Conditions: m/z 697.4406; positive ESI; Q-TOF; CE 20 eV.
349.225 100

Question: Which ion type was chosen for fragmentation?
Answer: [2M+H]+
Question: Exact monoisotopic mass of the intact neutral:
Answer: 348.2161
Question: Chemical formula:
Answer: C18H28N4O3
Question: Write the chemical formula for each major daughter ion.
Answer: 349.225 C18H29N4O3+
